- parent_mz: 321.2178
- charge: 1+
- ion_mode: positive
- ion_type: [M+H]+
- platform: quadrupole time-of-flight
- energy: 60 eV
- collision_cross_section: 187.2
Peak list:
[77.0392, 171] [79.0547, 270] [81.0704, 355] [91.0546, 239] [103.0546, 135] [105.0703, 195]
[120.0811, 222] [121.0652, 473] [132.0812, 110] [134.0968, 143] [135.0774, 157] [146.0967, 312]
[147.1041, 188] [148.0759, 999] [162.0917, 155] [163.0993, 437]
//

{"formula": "C18H28N2O3", "smiles": "c1cc(OC)ccc1C(CN(C)C)NC(=O)C1CCC(O)CC1", "name": "N-[2-(dimethylamino)-1-(4-methoxyphenyl)ethyl]-4-hydroxycyclohexane-1-carboxamide"}
